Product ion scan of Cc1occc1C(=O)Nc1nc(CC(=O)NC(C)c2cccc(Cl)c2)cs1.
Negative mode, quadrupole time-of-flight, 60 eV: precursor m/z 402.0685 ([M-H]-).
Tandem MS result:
+++ [30-100%]:
149.0358
++ [5-30%]:
113.0179 [C4H5N2S-],121.0410,141.0016
+ [0-5%]:
81.0353 [C5H5O-],106.0296 [C6H4NO-],107.0256
